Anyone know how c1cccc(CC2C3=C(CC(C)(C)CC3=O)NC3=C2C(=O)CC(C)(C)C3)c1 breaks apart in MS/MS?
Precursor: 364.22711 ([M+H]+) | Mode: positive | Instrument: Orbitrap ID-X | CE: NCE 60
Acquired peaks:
30-100%	272.16446; 203.13055
5-30%	216.10197; 258.14868; 273.17230; 256.16953; 228.13847
0-5%	188.10712; 189.11491; 230.11758
